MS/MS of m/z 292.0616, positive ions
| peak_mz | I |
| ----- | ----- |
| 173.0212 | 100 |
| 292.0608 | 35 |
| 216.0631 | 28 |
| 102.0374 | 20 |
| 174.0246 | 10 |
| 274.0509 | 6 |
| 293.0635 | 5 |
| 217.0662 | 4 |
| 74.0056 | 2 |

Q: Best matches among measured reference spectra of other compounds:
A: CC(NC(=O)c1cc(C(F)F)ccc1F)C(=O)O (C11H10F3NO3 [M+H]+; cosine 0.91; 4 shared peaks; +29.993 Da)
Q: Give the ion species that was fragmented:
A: [M+H]+
Q: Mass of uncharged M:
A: 291.0541
Q: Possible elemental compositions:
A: C12H12F3NO2S (+0.8 ppm), C8H11FN5O4P (+3.6 ppm), C17H9NO4 (+4.0 ppm), C7H8ClF2N9 (-5.5 ppm); 48 CHNOPSFCl formulas within 10 ppm
Q: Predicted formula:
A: C12H12F3NO2S
Q: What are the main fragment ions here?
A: 274.0509 C12H11F3NOS+, 216.0631 C10H9F3NO+, 173.0212 C8H4F3O+, 102.0374 C4H8NS+
Q: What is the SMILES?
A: O=C(c1ccc(C(F)(F)F)cc1)N1CCS(=O)CC1
Q: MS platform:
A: Bruker timsTOF Pro 2
Q: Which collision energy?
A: 20 eV
Q: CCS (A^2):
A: 161.5
